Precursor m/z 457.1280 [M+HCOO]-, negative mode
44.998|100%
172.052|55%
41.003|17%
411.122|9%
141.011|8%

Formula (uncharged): C21H21ClN4O3
What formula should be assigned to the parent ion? C22H22ClN4O5-
Proposed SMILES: Cc1cc(OCC(=O)NCCCn2nc(-c3ccncc3)ccc2=O)ccc1Cl
MS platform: Orbitrap ID-X, MSn scans merged into one pseudo-MS2
Which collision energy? stepped or merged NCE 15/20/40/60
